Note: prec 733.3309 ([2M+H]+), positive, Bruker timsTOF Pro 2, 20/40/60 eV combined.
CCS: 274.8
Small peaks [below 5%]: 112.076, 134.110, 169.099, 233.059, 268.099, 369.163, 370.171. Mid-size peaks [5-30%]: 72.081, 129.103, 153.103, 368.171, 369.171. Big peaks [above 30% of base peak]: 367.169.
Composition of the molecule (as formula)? C18H26N2O4S. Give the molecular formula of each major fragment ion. 367.169 C18H27N2O4S+; 268.099 C13H18NO3S+; 153.103 C8H13N2O+; 129.103 C6H13N2O+; 72.081 C4H10N+. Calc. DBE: 7. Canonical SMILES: Cc1cc(C)c(C)c(S(=O)(=O)CC(=O)NCC(=O)N2CCCC2)c1C.
